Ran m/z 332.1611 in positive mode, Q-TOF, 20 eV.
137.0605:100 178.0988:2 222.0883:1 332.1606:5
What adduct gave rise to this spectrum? [M+H]+
Possible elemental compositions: C17H27ClFNS (+0.4 ppm), C9H23ClFN7O3 (+1.0 ppm), C10H18F5N7 (-1.7 ppm), C17H21N3O4 (+1.9 ppm), C15H20F3N3O2 (+9.2 ppm); 44 CHNOPSFCl formulas within 10 ppm
MolecularFormula: C17H21N3O4
Assign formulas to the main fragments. 137.0605 C8H9O2+
Annotated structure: Cc1oc(C)c(C(=O)N2CCC(n3cc(C(=O)O)cn3)CC2)c1C
